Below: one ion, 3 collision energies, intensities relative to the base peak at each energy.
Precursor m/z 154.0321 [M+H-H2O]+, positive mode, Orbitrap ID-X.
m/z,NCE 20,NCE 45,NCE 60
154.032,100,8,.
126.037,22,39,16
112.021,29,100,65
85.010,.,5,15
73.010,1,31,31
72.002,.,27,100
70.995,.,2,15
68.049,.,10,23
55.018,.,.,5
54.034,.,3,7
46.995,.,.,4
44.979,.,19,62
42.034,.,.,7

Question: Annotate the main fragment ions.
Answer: 126.037 C6H8NS+, 112.021 C5H6NS+
Question: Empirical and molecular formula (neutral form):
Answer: C7H9NO2S
Question: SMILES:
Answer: Cc1csc(CCC(=O)O)n1
